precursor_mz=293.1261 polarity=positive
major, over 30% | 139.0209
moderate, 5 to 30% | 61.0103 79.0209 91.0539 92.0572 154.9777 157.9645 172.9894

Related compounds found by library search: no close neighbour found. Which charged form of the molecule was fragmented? [M+Na]+. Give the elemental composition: C16H18N2O2. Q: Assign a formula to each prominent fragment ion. 91.0539 C7H7+. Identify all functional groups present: amide; benzene ring. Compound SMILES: CCc1ocnc1C(=O)N1CC(C)Cc2ccccc21. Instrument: Orbitrap ID-X. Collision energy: NCE 60.
